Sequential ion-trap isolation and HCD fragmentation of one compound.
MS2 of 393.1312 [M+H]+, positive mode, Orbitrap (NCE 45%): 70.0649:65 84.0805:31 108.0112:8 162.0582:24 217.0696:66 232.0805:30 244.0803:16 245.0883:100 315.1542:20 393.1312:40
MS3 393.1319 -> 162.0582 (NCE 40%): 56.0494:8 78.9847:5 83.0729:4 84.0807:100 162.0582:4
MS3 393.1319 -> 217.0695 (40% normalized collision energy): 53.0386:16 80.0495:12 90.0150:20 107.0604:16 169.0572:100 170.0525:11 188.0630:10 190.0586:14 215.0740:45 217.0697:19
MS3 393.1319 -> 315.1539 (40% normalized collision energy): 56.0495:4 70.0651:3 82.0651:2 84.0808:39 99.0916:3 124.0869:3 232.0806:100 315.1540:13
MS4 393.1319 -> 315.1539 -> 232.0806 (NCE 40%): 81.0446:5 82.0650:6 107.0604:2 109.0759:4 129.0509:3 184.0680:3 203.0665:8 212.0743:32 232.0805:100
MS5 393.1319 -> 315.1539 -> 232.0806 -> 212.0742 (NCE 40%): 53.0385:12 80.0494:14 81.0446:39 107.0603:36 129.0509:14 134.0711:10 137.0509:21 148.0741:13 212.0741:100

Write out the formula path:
C14H20F3N6O2S+ -(C8H8F3N5)-> C6H12NO2S+
C14H20F3N6O2S+ -(C6H12N2O2S)-> C8H8F3N4+
C14H20F3N6O2S+ -(CH2O2S)-> C13H18F3N6+ -(C5H9N)-> C8H9F3N5+ -(FH)-> C8H8F2N5+
Formula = C14H19F3N6O2S
Smiles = Cc1c(NCC2CCCN2S(C)(=O)=O)nn2c(C(F)(F)F)nnc2c1C
